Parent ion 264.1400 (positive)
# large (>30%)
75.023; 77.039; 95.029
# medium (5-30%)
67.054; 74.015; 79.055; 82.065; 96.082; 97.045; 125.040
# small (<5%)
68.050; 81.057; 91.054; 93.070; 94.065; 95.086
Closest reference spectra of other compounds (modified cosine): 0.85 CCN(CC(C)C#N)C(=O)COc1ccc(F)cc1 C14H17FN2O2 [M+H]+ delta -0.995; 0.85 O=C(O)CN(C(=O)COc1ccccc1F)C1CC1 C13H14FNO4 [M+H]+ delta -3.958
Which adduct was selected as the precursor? [M+H]+
Top-ranked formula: C15H18FNO2
Groups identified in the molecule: amide; benzene ring; aryl fluoride
Which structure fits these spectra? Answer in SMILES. O=C(COc1ccccc1F)NC(C1CC1)C1CC1
Instrument: Bruker timsTOF Pro 2
Which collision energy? 60 eV
Collision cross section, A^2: 159.2
